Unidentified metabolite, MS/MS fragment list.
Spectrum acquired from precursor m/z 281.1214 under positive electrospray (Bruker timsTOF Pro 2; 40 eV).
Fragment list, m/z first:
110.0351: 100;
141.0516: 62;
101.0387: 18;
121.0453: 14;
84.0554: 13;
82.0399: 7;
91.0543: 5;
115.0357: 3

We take [M+H]+, so the intact neutral weighs 281.1214 - 1.0073 = 280.1141 Da.
Mass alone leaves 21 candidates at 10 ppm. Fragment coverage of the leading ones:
C13H14F2N4O +2.0 ppm, 100%
C10H15F3N4O2 -2.1 ppm, 85%
C11H19F2N2O2P -3.9 ppm, 85%
C9H21N4O2PS +6.6 ppm, 90%
Fragments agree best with C13H14F2N4O, which has 8 rings plus double bonds and a +2.0 ppm error.
Peak-by-peak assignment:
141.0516 C8H7F2+, loss of C5H8N4O
121.0453 C8H6F+, loss of C5H9FN4O
110.0351 C4H4N3O+, loss of C9H11F2N
101.0387 C8H5+, loss of C5H10F2N4O
91.0543 C7H7+, loss of C6H8F2N4O; benzyl/tropylium
84.0554 C3H6N3+, loss of C10H9F2NO
82.0399 C3H4N3+, loss of C10H11F2NO
Structural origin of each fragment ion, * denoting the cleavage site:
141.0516 *C(C)c1ccc(F)c(F)c1
110.0351 *C(=O)Nc1cn[nH]c1
84.0554 *Nc1cn[nH]c1
82.0399 *Nc1cn[nH]c1
In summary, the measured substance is CN(C(=O)Nc1cn[nH]c1)C(C)c1ccc(F)c(F)c1, of composition C13H14F2N4O.
